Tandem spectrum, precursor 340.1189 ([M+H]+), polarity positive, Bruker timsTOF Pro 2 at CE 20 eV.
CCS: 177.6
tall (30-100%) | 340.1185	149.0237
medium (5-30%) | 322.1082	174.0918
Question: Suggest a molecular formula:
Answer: C19H17NO5
Question: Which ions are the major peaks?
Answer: 322.1082 C19H16NO4+, 174.0918 C11H12NO+, 149.0237 C8H5O3+
Question: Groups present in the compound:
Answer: carboxylic acid; amide; benzene ring; pyrrolidine
Question: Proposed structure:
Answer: O=C(O)C1CN(C(=O)c2cccc3c2OCO3)CC1c1ccccc1
